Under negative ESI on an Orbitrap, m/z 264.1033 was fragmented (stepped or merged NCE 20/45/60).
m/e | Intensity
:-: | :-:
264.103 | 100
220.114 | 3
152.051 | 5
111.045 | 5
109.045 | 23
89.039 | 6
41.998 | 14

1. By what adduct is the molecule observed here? [M-H]-
2. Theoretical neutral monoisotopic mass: 265.1114
3. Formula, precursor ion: C14H15FNO3-
4. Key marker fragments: 41.998 = cyanate
5. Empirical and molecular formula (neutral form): C14H16FNO3
6. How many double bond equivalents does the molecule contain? 7
7. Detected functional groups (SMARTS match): carboxylic acid, amide, benzene ring, aryl fluoride
8. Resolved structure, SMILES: Cc1ccc(F)cc1C(=O)NC1CCC(C(=O)O)C1
